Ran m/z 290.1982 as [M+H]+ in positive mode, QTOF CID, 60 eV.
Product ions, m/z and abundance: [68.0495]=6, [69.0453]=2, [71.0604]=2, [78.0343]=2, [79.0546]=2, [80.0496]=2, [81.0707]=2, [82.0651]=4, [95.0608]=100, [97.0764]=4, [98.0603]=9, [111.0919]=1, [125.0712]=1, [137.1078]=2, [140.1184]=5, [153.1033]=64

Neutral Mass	289.1903
Precursor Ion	C15H24N5O+
Fragments	153.1033 C8H13N2O+, 140.1184 C7H14N3+, 97.0764 C5H9N2+, 95.0608 C5H7N2+, 68.0495 C4H6N+
Formula	C15H23N5O
Rdbe	7
Groups	tertiary amine; piperidine; pyrazole
Smiles	CCc1nnc(C2CCCN(CCc3cn[nH]c3)C2C)o1
Name	(2S,3S)-3-(5-ethyl-1,3,4-oxadiazol-2-yl)-2-methyl-1-[2-(1H-pyrazol-4-yl)ethyl]piperidine
